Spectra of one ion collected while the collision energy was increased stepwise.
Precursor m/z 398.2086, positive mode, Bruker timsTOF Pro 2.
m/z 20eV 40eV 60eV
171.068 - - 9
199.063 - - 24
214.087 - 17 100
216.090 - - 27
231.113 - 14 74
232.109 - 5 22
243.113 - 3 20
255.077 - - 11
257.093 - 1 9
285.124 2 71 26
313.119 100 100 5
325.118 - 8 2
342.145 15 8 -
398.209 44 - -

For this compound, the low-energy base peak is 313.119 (C17H17N2O4+) and the high-energy base peak is 214.087 (C13H12NO2+).
Adduct: [M+H]+
Formula: C22H27N3O4
Smiles: COc1cc(OC)cc(-c2cccc(NC(=O)C3CC(=O)N(C(C)(C)C)C3)n2)c1
